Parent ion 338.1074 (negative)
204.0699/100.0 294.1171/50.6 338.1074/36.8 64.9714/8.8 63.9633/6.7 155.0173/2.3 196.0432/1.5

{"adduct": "[M-H]-", "formula": "C16H21NO5S", "groups": "carboxylic acid; sulfonamide; benzene ring; morpholine", "smiles": "O1CCN(S(=O)(=O)c2ccc(C)c(C(=O)O)c2)CC1(C)C1CC1", "name": "5-[(2-cyclopropyl-2-methylmorpholin-4-yl)sulfonyl]-2-methylbenzoic acid", "instrument": "Bruker timsTOF Pro 2", "collision_energy": "20/40/60 eV combined", "ccs": "181.3"}
